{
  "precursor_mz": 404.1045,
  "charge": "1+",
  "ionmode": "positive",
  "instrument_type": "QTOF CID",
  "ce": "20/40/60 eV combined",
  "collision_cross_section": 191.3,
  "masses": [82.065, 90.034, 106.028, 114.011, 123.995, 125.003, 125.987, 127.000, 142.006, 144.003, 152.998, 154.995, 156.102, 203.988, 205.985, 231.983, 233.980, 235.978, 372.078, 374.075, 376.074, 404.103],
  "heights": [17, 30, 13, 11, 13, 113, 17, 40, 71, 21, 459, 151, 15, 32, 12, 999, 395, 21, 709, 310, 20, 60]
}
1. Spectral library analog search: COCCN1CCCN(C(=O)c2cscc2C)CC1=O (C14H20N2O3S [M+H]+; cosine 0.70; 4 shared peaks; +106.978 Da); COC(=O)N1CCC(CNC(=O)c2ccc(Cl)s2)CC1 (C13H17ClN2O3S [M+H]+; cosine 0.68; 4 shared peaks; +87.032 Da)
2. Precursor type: [M+H]+
3. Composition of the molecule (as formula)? C16H22ClN3O5S
4. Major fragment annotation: 372.078 C15H19ClN3O4S+; 231.983 C8H7ClNO3S+; 203.988 C7H7ClNO2S+
5. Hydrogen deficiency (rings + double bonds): 7
6. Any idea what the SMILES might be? COC(=O)N1CCC(CNC(=O)c2ccc(Cl)c(NS(C)(=O)=O)c2)CC1
